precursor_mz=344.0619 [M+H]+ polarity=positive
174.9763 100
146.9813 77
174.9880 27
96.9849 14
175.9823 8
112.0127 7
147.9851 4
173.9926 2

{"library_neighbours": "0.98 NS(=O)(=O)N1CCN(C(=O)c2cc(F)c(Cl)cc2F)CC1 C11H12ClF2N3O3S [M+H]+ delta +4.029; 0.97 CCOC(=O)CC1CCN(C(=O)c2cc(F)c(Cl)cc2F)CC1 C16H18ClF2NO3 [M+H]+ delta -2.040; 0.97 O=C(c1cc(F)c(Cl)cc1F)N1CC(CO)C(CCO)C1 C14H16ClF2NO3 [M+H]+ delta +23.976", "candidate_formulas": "C14H12ClF2N3O3 (+3.2 ppm), C10H8F3N9S (-8.5 ppm), C13H18N3O2PS2 (-9.3 ppm), C9H14F5NO5S (+9.7 ppm); 106 CHNOPSFCl formulas within 10 ppm", "formula": "C14H12ClF2N3O3", "fragments": "174.9763 C7H2ClF2O+, 146.9813 C6H2ClF2+", "rdbe": "9", "smiles": "Cc1nnc(C2CN(C(=O)c3ccc(F)c(Cl)c3F)CCO2)o1", "name": "4-(3-chloro-2,4-difluorobenzoyl)-2-(5-methyl-1,3,4-oxadiazol-2-yl)morpholine", "instrument": "Bruker timsTOF Pro 2", "collision_energy": "60 eV", "ccs": "170.5"}
